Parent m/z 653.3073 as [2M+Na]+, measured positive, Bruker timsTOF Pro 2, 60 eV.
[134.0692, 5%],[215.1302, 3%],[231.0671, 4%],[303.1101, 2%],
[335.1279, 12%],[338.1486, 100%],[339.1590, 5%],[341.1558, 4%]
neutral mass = 315.1583
formula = C17H21N3O3
fragments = 338.1486 C17H21N3NaO3+
groups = amide, primary amine, benzene ring
smiles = Cc1ccc(NC(=O)C(N)C2CCOCC2)cc1-c1ncco1
